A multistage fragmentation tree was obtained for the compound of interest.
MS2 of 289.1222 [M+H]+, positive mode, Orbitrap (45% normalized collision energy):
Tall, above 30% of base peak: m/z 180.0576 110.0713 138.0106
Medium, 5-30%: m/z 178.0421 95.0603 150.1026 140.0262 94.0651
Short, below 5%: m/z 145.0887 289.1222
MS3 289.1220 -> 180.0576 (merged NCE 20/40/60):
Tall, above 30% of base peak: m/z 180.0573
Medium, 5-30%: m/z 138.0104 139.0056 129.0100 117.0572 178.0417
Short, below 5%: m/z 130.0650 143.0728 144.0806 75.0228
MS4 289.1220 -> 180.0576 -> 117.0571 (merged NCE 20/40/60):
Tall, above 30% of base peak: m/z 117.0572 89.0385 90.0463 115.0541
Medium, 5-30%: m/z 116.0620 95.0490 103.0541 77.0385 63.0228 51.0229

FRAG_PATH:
C15H18ClN4+ -(C5H7N3)-> C10H11ClN+ -(C2H4Cl)-> C8H7N+
1. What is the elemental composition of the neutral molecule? C15H17ClN4
2. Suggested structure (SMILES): Cc1nccc(NC2CCN(c3ccc(Cl)cc3)C2)n1
